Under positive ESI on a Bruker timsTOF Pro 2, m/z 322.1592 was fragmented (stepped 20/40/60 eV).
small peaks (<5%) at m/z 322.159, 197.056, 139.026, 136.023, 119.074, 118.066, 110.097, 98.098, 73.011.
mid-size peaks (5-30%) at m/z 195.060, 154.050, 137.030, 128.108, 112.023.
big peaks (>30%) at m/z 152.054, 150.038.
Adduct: [M+H]+
Formula: C16H23N3O2S
Smiles: Cc1cnc(C(NC(=O)N2CCC3(CCO3)CC2)C2CC2)s1
